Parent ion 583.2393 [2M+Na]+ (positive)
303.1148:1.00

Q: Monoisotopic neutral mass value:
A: 280.1245
Q: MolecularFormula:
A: C14H20N2O2S
Q: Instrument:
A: Bruker timsTOF Pro 2
Q: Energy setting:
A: stepped 20/40/60 eV
Q: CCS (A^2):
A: 244.2
